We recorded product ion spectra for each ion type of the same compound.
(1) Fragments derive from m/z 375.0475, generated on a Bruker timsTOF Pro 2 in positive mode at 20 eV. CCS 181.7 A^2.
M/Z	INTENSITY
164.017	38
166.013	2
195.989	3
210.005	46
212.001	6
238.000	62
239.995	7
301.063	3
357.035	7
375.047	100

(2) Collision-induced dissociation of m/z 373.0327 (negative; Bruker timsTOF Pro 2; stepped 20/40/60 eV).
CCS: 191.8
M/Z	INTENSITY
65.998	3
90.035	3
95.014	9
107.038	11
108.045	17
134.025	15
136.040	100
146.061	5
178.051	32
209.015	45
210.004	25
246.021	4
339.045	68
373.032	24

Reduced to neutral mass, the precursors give 374.0402 from 375.0475 as [M+H]+; 374.0400 from 373.0327 as [M-H]-.
- Predicted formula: C17H14N2O4S2
- Major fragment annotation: from the [M+H]+ precursor, 357.035 C17H13N2O3S2+; 238.000 C10H8NO2S2+; 210.005 C9H8NOS2+; 195.989 C8H6NOS2+; 164.017 C8H6NOS+
- Inferred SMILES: O=C(CSCc1csc(-c2ccco2)n1)Nc1ccc2c(c1)OCO2
- Compound: N-(1,3-dioxaindan-5-yl)-2-({[2-(furan-2-yl)-1,3-thiazol-4-yl]methyl}sulfanyl)acetamide
